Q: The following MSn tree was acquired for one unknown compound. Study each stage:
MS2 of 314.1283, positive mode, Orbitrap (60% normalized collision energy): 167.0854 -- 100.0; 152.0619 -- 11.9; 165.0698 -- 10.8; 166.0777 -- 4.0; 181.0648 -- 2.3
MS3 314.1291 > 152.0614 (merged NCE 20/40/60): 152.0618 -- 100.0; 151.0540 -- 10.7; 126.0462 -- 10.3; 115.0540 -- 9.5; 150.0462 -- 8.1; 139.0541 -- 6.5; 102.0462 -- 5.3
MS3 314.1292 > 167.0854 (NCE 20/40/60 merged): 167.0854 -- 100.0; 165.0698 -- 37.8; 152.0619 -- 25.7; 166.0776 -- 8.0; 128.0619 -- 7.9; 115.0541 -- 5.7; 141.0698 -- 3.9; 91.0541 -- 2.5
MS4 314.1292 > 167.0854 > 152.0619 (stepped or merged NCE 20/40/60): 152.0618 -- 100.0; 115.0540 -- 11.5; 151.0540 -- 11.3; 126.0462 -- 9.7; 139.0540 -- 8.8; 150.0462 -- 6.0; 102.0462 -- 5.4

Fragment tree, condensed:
C20H16N3O+ -(C8H8N3O)-> C12H8+
C20H16N3O+ -(C7H5N3O)-> C13H11+ -(CH3)-> C12H8+
adduct: [M+H]+
formula: C20H15N3O
smiles: c1ccccc1-c1ccc(C(=O)Cn2nnc3ccccc32)cc1
